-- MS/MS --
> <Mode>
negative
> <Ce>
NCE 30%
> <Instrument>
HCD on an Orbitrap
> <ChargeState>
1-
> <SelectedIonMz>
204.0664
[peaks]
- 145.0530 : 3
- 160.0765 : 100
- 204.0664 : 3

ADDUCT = [M-H]-
FORMULA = C11H11NO3
SMILES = CC1(C)C(=O)Nc2cc(C(=O)O)ccc21
